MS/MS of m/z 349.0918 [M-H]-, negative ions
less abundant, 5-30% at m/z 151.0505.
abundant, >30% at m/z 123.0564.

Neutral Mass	350.0991
Formula	C16H13F3N4O2
Fragments	123.0564 C6H7N2O-
Smiles	Cc1ncn(Cc2nc(-c3cccc(C(F)(F)F)c3)no2)c(=O)c1C
Name	5,6-dimethyl-3-({3-[3-(trifluoromethyl)phenyl]-1,2,4-oxadiazol-5-yl}methyl)-3,4-dihydropyrimidin-4-one
Instrument	Bruker timsTOF Pro 2
Collision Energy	40 eV
Ccs	180.7
